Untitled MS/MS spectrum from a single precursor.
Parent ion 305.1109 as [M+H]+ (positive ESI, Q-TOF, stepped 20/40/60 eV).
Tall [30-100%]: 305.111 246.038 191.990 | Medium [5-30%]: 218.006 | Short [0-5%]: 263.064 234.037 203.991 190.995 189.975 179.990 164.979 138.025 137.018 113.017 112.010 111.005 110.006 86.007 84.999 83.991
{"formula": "C11H20N4O2S2", "smiles": "CC(C)NC1CCN(c2ncc(S(N)(=O)=O)s2)CC1"}
